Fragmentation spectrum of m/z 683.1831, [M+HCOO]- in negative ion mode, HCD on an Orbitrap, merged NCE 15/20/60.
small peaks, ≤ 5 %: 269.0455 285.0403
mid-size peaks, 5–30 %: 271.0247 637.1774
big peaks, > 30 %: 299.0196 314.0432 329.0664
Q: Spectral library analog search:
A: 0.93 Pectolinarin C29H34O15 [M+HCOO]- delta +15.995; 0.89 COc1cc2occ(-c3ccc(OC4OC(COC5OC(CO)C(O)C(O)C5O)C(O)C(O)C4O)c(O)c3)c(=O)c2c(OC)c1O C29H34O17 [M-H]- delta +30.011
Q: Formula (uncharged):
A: C29H34O16
Q: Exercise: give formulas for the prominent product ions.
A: 637.1774 C29H33O16-; 329.0664 C17H13O7-; 314.0432 C16H10O7-; 299.0196 C15H7O7-; 271.0247 C14H7O6-
Q: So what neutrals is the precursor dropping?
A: CH2O2 (formic acid from the adduct) to 637.1774
Q: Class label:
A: Phenylpropanoids and polyketides / Flavonoids
Q: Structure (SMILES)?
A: COc1cc(O)c2c(=O)c(OC3OC(COC4OC(C)C(O)C(O)C4O)C(O)C(O)C3O)c(-c3ccc(OC)c(O)c3)oc2c1
Q: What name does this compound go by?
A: Ombuoside
Q: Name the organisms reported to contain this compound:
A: Gynostemma pentaphyllum
